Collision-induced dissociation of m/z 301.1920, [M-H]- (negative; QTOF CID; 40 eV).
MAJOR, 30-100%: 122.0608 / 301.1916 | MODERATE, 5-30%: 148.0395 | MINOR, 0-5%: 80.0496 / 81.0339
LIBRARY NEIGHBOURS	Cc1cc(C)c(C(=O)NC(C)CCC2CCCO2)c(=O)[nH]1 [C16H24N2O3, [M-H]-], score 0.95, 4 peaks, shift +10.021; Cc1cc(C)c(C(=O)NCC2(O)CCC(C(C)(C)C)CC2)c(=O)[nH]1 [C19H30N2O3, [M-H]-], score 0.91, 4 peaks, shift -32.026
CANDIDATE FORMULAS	C18H26N2O2 (-0.5 ppm), C13H26F4N2O (+3.8 ppm), C16H25F3N2 (+7.6 ppm), C14H22N8 (+8.4 ppm); 11 CHNOPSFCl formulas within 10 ppm
FORMULA	C18H26N2O2
FRAGMENTS	148.0395 C8H6NO2-; 122.0608 C7H8NO-; 80.0496 C5H6N-
GROUPS	amide, pyridine
SMILES	[nH]1c(C)cc(C)c(C(=O)NC2CCC3CCCCC3C2)c1=O
